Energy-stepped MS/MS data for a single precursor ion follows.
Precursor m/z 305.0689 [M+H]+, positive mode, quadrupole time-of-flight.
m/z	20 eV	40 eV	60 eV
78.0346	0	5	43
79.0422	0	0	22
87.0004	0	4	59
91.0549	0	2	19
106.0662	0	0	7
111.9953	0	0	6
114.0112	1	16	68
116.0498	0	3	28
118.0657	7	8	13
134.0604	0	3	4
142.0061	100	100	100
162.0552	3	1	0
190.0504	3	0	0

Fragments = 142.0061 C6H5ClNO+, 118.0657 C8H8N+, 116.0498 C8H6N+, 114.0112 C5H5ClN+, 91.0549 C7H7+, 79.0422 C5H5N+, 78.0346 C5H4N+
Formula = C15H13ClN2O3
Smiles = Cn1cc(Cl)cc1C(=O)N1CC(C(=O)O)c2ccccc21
